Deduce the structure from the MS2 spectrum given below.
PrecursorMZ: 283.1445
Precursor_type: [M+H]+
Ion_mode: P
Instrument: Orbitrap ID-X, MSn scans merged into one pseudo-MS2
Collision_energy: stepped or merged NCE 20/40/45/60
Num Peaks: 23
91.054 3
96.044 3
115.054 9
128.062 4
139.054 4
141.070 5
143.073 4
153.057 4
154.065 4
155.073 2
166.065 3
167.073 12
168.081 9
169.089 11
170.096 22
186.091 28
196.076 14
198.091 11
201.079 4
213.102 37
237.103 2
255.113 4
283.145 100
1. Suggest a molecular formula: C17H18N2O2
2. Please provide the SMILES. Cc1cccc(-c2cncc(C(=O)NC3CCOC3)c2)c1
